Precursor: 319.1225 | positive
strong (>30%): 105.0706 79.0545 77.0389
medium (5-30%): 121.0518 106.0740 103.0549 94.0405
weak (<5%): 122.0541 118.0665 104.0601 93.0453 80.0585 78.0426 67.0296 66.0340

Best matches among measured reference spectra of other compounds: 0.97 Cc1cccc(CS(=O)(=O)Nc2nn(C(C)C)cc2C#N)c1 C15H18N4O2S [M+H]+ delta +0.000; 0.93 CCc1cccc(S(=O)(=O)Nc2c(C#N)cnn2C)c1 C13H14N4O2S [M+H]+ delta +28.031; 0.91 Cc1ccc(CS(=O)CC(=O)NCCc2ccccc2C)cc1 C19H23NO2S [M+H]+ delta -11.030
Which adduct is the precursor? [M+H]+
Which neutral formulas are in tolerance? C15H18N4O2S (+0.6 ppm), C9H24Cl2N6S (-2.5 ppm), C10H22O11 (-3.1 ppm); 57 CHNOPSFCl formulas within 10 ppm
What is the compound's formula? C15H18N4O2S
What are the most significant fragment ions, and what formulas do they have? 105.0706 C8H9+, 103.0549 C8H7+, 94.0405 C4H4N3+, 79.0545 C6H7+, 77.0389 C6H5+
Suggested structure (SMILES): O=S(=O)(Cc1ccccc1C)Nc1nn(C(C)C)cc1C#N
Instrument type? Bruker timsTOF Pro 2
Which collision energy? 60 eV
CCS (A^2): 168.1
